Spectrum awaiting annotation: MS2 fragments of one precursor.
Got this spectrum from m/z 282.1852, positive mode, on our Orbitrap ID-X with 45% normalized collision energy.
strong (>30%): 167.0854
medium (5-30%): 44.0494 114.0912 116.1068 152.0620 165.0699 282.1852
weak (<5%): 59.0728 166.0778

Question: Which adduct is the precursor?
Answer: [M+H]+
Question: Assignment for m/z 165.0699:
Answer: C13H9+
Question: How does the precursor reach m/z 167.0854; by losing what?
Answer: C6H13NO
Question: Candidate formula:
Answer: C19H23NO
Question: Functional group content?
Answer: tertiary amine, benzene ring, piperidine
Question: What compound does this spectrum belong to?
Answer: diphenylpyraline
Question: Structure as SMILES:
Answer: CN1CCC(OC(c2ccccc2)c2ccccc2)CC1
